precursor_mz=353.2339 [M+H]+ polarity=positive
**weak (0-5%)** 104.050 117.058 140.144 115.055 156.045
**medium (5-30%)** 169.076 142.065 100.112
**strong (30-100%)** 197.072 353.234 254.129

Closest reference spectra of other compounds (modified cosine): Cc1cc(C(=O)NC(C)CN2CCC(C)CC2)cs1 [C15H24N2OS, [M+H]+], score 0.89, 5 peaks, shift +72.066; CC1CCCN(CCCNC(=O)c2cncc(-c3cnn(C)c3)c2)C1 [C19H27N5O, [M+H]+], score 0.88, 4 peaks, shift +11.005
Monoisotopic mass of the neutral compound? 352.2263
Possible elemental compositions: C21H28N4O (+0.9 ppm), C13H32N6O3S (+2.7 ppm), C17H36O5S (-4.9 ppm), C16H34FN2O3P (-7.1 ppm), C21H33FOS (+8.5 ppm); 27 CHNOPSFCl formulas within 10 ppm
Which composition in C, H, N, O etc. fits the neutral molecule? C21H28N4O
Anyone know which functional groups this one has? amide, tertiary amine, benzene ring, piperidine, pyrimidine
Best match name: 4-methyl-N-[2-(4-methylpiperidin-1-yl)propyl]-2-phenylpyrimidine-5-carboxamide
Top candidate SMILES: O=C(NCC(C)N1CCC(C)CC1)c1cnc(-c2ccccc2)nc1C
MS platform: Bruker timsTOF Pro 2
Which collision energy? stepped 20/40/60 eV
CCS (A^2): 195.9
